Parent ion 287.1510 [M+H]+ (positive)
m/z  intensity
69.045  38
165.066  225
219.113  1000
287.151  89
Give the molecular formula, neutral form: C15H18N4O2. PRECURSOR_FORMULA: C15H19N4O2+. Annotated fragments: 219.113 C12H15N2O2+, 165.066 C8H9N2O2+, 69.045 C3H5N2+. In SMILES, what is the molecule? O=C(NCCn1ccnc1)c1ccnc(OC2CCC2)c1. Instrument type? Bruker timsTOF Pro 2. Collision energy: 20 eV. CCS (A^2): 178.5.
